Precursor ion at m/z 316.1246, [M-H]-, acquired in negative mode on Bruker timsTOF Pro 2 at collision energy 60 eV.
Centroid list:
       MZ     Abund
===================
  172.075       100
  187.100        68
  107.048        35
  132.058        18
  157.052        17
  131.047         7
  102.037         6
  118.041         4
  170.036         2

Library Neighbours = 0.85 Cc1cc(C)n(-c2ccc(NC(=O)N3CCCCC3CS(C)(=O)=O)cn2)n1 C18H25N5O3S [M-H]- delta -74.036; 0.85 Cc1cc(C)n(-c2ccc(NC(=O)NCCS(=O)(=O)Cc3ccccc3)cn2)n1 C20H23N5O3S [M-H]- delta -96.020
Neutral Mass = 317.1310
Formula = C15H19N5OS
Groups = urea, thioether, pyridine, pyrazole
Name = N-[6-(3,5-dimethyl-1H-pyrazol-1-yl)pyridin-3-yl]thiomorpholine-4-carboxamide
Smiles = Cc1cc(C)n(-c2ccc(NC(=O)N3CCSCC3)cn2)n1
